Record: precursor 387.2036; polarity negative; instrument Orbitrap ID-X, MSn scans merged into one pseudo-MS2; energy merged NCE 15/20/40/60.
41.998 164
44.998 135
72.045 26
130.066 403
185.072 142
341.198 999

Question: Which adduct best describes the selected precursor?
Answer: [M+HCOO]-
Question: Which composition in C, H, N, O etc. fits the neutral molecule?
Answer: C19H26N4O2
Question: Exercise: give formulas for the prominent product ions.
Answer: 341.198 C19H25N4O2-; 130.066 C9H8N-; 41.998 CNO-
Question: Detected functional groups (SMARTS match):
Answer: amide; urea; benzene ring; indole; piperidine
Question: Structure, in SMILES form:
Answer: CC(=O)N(C)C1CCN(C(=O)NCCc2cccc3[nH]ccc23)CC1
